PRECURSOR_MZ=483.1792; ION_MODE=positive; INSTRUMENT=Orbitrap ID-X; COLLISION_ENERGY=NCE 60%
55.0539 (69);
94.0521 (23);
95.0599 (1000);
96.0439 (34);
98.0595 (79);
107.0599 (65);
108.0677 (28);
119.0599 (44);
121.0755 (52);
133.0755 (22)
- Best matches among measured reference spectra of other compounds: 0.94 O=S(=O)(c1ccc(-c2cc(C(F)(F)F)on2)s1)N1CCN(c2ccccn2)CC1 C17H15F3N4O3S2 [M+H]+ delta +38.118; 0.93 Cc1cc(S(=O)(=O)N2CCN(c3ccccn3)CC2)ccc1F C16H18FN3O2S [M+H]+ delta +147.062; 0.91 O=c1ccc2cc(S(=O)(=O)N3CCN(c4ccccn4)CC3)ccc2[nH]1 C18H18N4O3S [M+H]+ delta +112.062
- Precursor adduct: [M+H]+
- Calc. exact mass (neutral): 482.1736
- Candidate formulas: C16H28F6N6S2 (-0.4 ppm), C16H29ClFN8O4P (-0.6 ppm), C19H28ClN8O3P (+1.8 ppm), C23H26N6O4S (-3.5 ppm), C17H25F3N6O7 (-3.6 ppm); 163 CHNOPSFCl formulas within 5 ppm
- Candidate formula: C23H26N6O4S
- Fragment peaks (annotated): 121.0755 C7H9N2+; 107.0599 C6H7N2+; 98.0595 C5H8NO+; 95.0599 C5H7N2+; 55.0539 C4H7+
- Give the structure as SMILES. C1CCN(C(=O)c2nc(-c3ccc(C)c(S(=O)(=O)N4CCN(c5ccccn5)CC4)c3)no2)C1
- Known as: 1-{2-METHYL-5-[5-(PYRROLIDINE-1-CARBONYL)-1,2,4-OXADIAZOL-3-YL]BENZENESULFONYL}-4-(PYRIDIN-2-YL)PIPERAZINE
